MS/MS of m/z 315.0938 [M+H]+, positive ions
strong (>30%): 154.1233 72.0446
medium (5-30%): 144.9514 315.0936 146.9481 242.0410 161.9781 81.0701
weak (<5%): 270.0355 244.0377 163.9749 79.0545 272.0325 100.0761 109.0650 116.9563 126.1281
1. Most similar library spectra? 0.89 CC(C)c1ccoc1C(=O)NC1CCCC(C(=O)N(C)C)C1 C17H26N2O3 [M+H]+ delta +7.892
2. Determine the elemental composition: C14H19ClN2O2S
3. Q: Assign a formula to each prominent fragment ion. 242.0410 C11H13ClNOS+; 161.9781 C5H5ClNOS+; 154.1233 C9H16NO+; 144.9514 C5H2ClOS+; 72.0446 C3H6NO+
4. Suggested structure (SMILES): N(C)(C)C(=O)C1CCCC(NC(=O)c2sccc2Cl)C1
5. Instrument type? Bruker timsTOF Pro 2
6. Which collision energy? stepped 20/40/60 eV
7. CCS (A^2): 169.5
